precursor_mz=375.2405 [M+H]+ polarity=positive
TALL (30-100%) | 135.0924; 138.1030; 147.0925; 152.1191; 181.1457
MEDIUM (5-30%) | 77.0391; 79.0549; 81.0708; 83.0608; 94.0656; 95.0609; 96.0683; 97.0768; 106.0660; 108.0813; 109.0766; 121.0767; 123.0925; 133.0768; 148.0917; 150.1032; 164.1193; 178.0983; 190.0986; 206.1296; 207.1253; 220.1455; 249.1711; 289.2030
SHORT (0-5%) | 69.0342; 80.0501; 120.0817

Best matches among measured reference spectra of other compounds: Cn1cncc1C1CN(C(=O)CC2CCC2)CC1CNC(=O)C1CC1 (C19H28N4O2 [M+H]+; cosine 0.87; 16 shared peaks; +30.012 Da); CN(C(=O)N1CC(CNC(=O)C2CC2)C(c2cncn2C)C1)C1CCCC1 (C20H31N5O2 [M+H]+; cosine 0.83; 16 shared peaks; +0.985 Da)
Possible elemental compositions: C18H35N2O4P (-0.6 ppm), C20H30N4O3 (+3.8 ppm), C17H32ClFN6 (-7.7 ppm); 31 CHNOPSFCl formulas within 10 ppm
Formula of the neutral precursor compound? C20H30N4O3
Report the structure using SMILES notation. c1(C2CN(C(=O)CC3(O)CCCC3)CC2CNC(=O)C2CC2)cncn1C
Instrument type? Bruker timsTOF Pro 2
Collision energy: 60 eV
CCS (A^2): 195.8
